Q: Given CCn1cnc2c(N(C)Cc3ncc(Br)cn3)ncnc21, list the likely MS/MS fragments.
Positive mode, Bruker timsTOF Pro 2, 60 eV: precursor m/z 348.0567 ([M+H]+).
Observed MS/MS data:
M/Z, Relative intensity, ion
93.0327, 0.832, 
118.0409, 0.067, C6H4N3+
119.0360, 0.313, C5H3N4+
120.0436, 1.000, C5H4N4+
121.0514, 0.777, C5H5N4+
121.0644, 0.199, C6H7N3+
133.0513, 0.076, C6H5N4+
135.0678, 0.346, C6H7N4+
147.0671, 0.298, C7H7N4+
148.0623, 0.449, C6H6N5+
148.0751, 0.520, C7H8N4+
149.0701, 0.311, C6H7N5+
149.0827, 0.661, C7H9N4+
158.9559, 0.066, C4H4BrN2+
162.0780, 0.808, C7H8N5+
170.9556, 0.070, C5H4BrN2+
176.0936, 0.187, C8H10N5+
190.1092, 0.435, C9H12N5+
199.0734, 0.058, 
Ion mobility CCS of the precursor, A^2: 168.9
